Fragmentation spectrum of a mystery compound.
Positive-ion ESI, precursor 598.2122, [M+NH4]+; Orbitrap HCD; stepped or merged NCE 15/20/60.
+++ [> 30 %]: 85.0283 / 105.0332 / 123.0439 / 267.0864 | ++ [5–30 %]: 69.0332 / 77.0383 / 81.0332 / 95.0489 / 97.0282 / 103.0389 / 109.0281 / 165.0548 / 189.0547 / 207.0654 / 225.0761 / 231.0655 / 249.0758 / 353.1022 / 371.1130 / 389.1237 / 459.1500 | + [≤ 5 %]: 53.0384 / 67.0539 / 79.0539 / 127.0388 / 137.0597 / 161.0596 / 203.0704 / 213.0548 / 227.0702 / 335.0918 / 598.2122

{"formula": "C27H32O14", "smiles": "O=C(OCC1OC(Oc2ccc(O)cc2COC(=O)C2(O)C(O)CCC(O)C2O)C(O)C(O)C1O)c1ccccc1"}
